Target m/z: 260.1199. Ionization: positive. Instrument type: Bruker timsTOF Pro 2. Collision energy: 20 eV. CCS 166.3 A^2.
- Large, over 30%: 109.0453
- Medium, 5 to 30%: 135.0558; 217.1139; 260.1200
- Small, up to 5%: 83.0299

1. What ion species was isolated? [M+H]+
2. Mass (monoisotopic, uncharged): 259.1121
3. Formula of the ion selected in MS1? C14H15FN3O+
4. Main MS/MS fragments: 135.0558 C7H7N2O+; 109.0453 C7H6F+
5. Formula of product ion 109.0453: C7H6F+
6. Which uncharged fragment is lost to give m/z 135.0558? C7H8FN
7. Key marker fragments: 109.0453 = fluorobenzyl
8. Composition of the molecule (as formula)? C14H14FN3O
9. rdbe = 9
10. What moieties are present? amide; benzene ring; imidazole; aryl fluoride
11. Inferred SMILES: O=C(NCc1ccc(F)cc1)c1cn(C2CC2)cn1
